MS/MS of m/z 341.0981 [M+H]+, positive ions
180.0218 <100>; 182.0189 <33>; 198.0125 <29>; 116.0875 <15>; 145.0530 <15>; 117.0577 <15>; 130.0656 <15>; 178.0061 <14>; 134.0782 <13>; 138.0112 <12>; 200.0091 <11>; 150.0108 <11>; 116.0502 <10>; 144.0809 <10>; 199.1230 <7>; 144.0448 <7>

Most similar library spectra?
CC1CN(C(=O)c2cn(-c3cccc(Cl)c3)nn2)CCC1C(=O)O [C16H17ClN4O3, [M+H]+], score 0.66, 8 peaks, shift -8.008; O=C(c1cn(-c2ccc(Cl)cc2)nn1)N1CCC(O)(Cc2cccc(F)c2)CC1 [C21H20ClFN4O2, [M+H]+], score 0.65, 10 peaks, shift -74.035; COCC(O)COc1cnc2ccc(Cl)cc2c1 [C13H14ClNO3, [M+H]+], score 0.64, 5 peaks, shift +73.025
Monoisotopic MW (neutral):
340.0902
Suggest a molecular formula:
C15H15ClF2N4O
What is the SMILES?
O=C(c1cn(-c2ccccc2Cl)nn1)N1CCCCC1C(F)F
Library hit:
1-[1-(2-chlorophenyl)-1H-1,2,3-triazole-4-carbonyl]-2-(difluoromethyl)piperidine
Instrument:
Bruker timsTOF Pro 2
Which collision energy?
40 eV
CCS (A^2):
172.9
